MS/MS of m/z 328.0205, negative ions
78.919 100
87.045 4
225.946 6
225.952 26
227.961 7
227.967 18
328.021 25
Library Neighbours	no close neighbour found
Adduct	[M-H]-
Formula	C13H16BrNO4
Fragments	227.967 C8H7BrNO2-; 225.952 C8H5BrNO2-; 87.045 C4H7O2-; 78.919 Br-
Diagnostic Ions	78.919 = bromide
Smiles	COc1cc(Br)ccc1C(=O)NCC(C)(C)C(=O)O
Instrument	Bruker timsTOF Pro 2
Collision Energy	40 eV
Ccs	168.8
